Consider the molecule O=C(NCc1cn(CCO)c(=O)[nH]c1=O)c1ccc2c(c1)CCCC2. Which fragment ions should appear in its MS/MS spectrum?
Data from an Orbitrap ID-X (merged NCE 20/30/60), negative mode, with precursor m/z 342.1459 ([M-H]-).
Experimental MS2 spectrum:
41.998:0.25 (CNO-),68.050:0.05,82.029:0.24,112.040:0.95,200.071:0.02,299.140:1.00,342.146:0.16 (C18H20N3O4-)
